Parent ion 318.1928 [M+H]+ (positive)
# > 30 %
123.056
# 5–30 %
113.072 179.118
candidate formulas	C16H23N5O2 (+1.1 ppm), C11H26F3N5S (-1.8 ppm), C14H28N3O3P (-4.1 ppm), C13H27N5O2S (-9.5 ppm); 15 CHNOPSFCl formulas within 10 ppm
formula	C16H23N5O2
fragments	179.118 C10H15N2O+, 123.056 C6H7N2O+, 113.072 C5H9N2O+
smiles	CCc1nnc(CC2CCC(NC(=O)c3cc(C)n(C)n3)C2)o1
instrument	Bruker timsTOF Pro 2
collision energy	40 eV
ccs	175.5
